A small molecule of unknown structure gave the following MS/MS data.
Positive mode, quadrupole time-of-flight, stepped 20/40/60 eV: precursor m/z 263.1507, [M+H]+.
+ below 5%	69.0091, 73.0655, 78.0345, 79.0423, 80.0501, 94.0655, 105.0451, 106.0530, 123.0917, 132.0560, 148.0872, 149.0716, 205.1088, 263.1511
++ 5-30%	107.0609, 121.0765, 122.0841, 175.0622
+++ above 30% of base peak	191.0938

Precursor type [M+H]+; M(neutral) = 263.1507 - 1.0073 = 262.1434 Da.
Of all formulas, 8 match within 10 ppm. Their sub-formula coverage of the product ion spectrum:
C13H18N4O2 +1.7 ppm, 100%
C13H26OS2 +3.5 ppm, 68%
C8H19ClN8 +5.0 ppm, 79%
Anyone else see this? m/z 73.0655 fits C4H9O+ from C13H18N4O2 but nothing from C8H19ClN8.
Given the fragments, C13H18N4O2 is the most plausible formula (+1.7 ppm; RDBE 7).
Fragment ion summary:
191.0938 C9H11N4O+, loss of C4H8O
175.0622 C8H7N4O+, loss of C5H12O
123.0917 C7H11N2+, loss of C6H8N2O2
122.0841 C7H10N2+, loss of C6H9N2O2
121.0765 C7H9N2+, loss of C6H10N2O2
107.0609 C6H7N2+, loss of C7H12N2O2
73.0655 C4H9O+, loss of C9H10N4O
Cleavage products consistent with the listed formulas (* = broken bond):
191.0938 *c1noc(-c2cncc(N(C)C)c2)n1
123.0917 *c1cncc(N(C)C)c1
122.0841 *c1cncc(N(C)C)c1
121.0765 *c1cncc(N(C)C)c1
Assigned: 5-[3-(2-methoxypropan-2-yl)-1,2,4-oxadiazol-5-yl]-N,N-dimethylpyridin-3-amine / C13H18N4O2 / O(C)C(C)(C)c1noc(-c2cncc(N(C)C)c2)n1
